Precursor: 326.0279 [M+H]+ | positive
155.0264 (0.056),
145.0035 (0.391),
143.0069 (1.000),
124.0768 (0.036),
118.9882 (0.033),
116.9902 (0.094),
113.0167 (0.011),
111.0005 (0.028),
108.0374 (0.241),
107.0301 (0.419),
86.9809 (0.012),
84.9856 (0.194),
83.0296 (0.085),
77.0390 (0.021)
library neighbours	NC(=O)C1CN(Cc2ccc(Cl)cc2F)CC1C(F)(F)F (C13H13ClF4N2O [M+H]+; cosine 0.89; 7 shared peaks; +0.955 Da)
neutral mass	325.0200
candidate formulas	C12H9ClFN5OS (+1.8 ppm), C10H13Cl2N3O5 (-8.0 ppm), C9H4F5N5O3 (-8.6 ppm); 88 CHNOPSFCl formulas within 10 ppm
formula	C12H9ClFN5OS
fragments	108.0374 C7H5F+; 107.0301 C7H4F+
diagnostic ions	77.0390 = phenyl
groups	thioether; benzene ring; aryl fluoride; aryl chloride
smiles	c1cc(Cl)cc(CSc2nnc3nc(O)c(C)nn23)c1F
instrument	Bruker timsTOF Pro 2
collision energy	60 eV
ccs	168.2
